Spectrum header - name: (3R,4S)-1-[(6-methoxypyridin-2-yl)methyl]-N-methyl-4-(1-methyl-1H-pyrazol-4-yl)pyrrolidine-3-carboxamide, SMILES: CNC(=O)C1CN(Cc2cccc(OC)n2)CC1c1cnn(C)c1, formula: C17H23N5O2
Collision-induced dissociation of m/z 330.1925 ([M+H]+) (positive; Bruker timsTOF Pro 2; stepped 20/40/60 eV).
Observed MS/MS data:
mz | 77.0387 | 79.0418 | 79.0544 | 92.0496 | 94.0653 | 95.0606 | 107.0368 | 122.0606 | 123.0695 | 151.0871 | 299.1506 | 330.1931
Int. | 9 | 4 | 5 | 5 | 7 | 7 | 5 | 48 | 10 | 10 | 16 | 100
CCS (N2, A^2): 180.0
